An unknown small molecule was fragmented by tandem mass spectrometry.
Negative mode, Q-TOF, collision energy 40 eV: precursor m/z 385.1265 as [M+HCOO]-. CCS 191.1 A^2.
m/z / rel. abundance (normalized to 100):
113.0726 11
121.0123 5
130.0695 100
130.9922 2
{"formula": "C16H24N2O2S2", "name": "2,2-dimethyl-N-(2-phenylmethanesulfinylethyl)thiomorpholine-4-carboxamide", "smiles": "CC1(C)CN(C(=O)NCCS(=O)Cc2ccccc2)CCS1"}
